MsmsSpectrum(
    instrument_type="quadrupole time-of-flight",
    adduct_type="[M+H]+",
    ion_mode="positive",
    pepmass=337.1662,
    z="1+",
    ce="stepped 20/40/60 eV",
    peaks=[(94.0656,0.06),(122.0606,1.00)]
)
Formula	C19H20N4O2
Fragments	122.0606 C7H8NO+; 94.0656 C6H8N+
Name	2-(1,5-dimethyl-1H-pyrrole-2-carbonyl)-3-(5-methyl-1,3,4-oxadiazol-2-yl)-1,2,3,4-tetrahydroisoquinoline
Smiles	Cc1nnc(C2Cc3ccccc3CN2C(=O)c2ccc(C)n2C)o1
